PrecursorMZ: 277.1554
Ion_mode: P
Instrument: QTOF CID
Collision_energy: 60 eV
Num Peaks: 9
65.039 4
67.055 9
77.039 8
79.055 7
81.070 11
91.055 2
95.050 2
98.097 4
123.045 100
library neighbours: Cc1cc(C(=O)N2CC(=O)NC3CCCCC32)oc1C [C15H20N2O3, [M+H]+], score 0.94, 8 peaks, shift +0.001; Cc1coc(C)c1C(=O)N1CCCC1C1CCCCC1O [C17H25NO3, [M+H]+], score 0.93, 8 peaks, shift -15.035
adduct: [M+H]+
neutral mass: 276.1474
candidate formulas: C8H20N8OS (+0.2 ppm), C15H20N2O3 (+2.6 ppm), C15H20F4 (-7.2 ppm), C10H20F4N2O2 (+7.4 ppm); 14 CHNOPSFCl formulas within 10 ppm
formula: C15H20N2O3
fragments: 123.045 C7H7O2+; 81.070 C6H9+; 79.055 C6H7+; 77.039 C6H5+; 67.055 C5H7+
smiles: Cc1cc(C)c(C(=O)N2CC(=O)NC3CCCCC32)o1
name: 4-(3,5-dimethylfuran-2-carbonyl)-decahydroquinoxalin-2-one
